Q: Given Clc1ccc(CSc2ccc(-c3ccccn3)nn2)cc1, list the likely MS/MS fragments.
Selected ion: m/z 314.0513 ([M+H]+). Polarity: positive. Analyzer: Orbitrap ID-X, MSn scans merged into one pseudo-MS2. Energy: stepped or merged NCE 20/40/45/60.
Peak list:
- (314.051 : 100) = C16H13ClN3S+
- (125.015 : 86) = C7H6Cl+
- (160.021 : 44)
- (89.038 : 25) = C7H5+
- (161.029 : 16)
- (117.057 : 16)
- (99.000 : 13)
- (63.023 : 11) = C5H3+
